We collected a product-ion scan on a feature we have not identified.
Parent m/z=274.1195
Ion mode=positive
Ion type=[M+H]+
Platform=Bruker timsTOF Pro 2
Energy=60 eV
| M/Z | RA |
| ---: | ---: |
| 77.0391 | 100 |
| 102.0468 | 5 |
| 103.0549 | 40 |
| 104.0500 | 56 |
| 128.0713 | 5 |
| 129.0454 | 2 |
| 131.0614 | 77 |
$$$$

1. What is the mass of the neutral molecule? 273.1113
2. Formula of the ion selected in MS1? C14H16N3O3+
3. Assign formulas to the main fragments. 131.0614 C8H7N2+; 128.0713 C6H10NO2+; 77.0391 C6H5+
4. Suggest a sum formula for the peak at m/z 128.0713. C6H10NO2+
5. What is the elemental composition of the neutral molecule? C14H15N3O3
6. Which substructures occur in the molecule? carboxylic acid, amide, benzene ring, pyrrolidine, pyrazole
7. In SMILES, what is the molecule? C1CN(C(=O)Cn2ncc3ccccc32)CC1C(=O)O
8. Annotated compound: 1-[2-(1H-indazol-1-yl)acetyl]pyrrolidine-3-carboxylic acid
